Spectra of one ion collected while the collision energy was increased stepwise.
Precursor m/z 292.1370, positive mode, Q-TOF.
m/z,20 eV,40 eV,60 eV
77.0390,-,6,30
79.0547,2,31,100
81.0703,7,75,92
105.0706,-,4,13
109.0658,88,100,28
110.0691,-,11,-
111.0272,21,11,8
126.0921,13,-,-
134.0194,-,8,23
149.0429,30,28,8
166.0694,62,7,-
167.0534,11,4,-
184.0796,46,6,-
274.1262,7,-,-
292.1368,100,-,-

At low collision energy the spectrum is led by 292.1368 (C16H22NO2S+); at high energy, 79.0547 (C6H7+) takes over.
adduct: [M+H]+
fragments: 184.0796 C9H14NOS+, 167.0534 C9H11OS+, 166.0694 C9H12NS+, 149.0429 C9H9S+, 134.0194 C8H6S+, 126.0921 C7H12NO+, 111.0272 C6H7S+, 109.0658 C7H9O+
formula: C16H21NO2S
name: N-({4-methyl-4H,6H,7H-thieno[3,2-c]pyran-4-yl}methyl)bicyclo[3.1.0]hexane-6-carboxamide
smiles: CC1(CNC(=O)C2C3CCCC32)OCCc2sccc21
